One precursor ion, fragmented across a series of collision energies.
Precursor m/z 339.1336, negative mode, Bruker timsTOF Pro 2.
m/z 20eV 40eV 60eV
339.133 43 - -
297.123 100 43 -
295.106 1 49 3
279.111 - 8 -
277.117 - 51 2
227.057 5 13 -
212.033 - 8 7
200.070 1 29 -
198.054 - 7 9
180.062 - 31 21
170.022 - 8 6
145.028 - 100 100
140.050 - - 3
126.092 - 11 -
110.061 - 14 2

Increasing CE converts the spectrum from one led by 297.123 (C15H16F3N2O-) to one led by 145.028 (C7H4F3-).
- In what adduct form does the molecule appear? [M-H]-
- Label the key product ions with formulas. 297.123 C15H16F3N2O-, 295.106 C15H14F3N2O-, 227.057 C11H8F3NO-, 200.070 C10H9F3N-, 180.062 C10H8F2N-, 145.028 C7H4F3-, 126.092 C7H12NO-, 110.061 C6H8NO-
- From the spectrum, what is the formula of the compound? C17H19F3N2O2
- Which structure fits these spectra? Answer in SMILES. CC(=O)N1CCCC1C(=O)NC1(c2ccc(C(F)(F)F)cc2)CC1
